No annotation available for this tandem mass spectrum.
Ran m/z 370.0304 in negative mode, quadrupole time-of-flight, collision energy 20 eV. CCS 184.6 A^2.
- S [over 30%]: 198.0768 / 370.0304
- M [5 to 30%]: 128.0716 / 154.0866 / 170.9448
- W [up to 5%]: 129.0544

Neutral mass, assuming [M-H]-: 370.0304 + 1.0073 = 371.0377 Da.
Elemental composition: C15H18BrNO5, +2.3 ppm, RDBE 7.
Here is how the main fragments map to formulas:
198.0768 C9H12NO4-, loss of C6H5BrO
170.9448 C6H4BrO-, loss of C9H13NO4
154.0866 C8H12NO2-, loss of C7H5BrO3
128.0716 C6H10NO2-, loss of C9H7BrO3
Bond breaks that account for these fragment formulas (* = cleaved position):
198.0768 *C(CNC(=O)C1CCOCC1)C(=O)O
170.9448 *Oc1ccc(Br)cc1
154.0866 *C(*)CNC(=O)C1CCOCC1
128.0716 *NC(=O)C1CCOCC1
Taken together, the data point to O=C(NCC(Oc1ccc(Br)cc1)C(=O)O)C1CCOCC1 (C15H18BrNO5).
